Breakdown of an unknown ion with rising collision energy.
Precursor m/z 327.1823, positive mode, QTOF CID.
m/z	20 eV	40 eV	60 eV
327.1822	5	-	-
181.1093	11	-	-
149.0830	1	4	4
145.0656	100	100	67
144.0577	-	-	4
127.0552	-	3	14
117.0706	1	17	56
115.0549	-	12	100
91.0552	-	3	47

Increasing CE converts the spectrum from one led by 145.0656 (C10H9O+) to one led by 115.0549 (C9H7+).
ADDUCT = [M+H]+
FRAGMENTS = 181.1093 C8H13N4O+, 145.0656 C10H9O+, 127.0552 C10H7+, 117.0706 C9H9+, 115.0549 C9H7+, 91.0552 C7H7+
FORMULA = C18H22N4O2
SMILES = COC1CC(c2nc(C)n[nH]2)N(CC2=Cc3ccccc3OC2)C1
